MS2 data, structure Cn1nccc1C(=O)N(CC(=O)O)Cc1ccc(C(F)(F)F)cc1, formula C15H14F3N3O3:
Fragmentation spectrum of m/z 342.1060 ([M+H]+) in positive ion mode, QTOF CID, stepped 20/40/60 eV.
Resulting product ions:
83.061|3 (C4H7N2+)
109.041|61
138.067|4 (C6H8N3O+)
159.042|54 (C8H6F3+)
167.055|3 (C9H7F2N+)
213.060|13
322.101|10 (C15H14F2N3O3+)
342.107|100 (C15H15F3N3O3+)
CCS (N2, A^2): 176.5
